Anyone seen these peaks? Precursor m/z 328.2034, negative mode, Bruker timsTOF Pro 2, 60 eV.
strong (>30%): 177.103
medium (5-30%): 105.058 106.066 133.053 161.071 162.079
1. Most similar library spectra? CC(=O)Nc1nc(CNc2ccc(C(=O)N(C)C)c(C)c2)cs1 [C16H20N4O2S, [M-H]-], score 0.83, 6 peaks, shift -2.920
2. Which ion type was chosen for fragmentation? [M-H]-
3. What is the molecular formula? C19H27N3O2
4. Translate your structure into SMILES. Cc1cc(NC(=O)C2CC3CCCCC3N2)ccc1C(=O)N(C)C
5. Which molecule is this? N-[4-(dimethylcarbamoyl)-3-methylphenyl]-octahydro-1H-indole-2-carboxamide
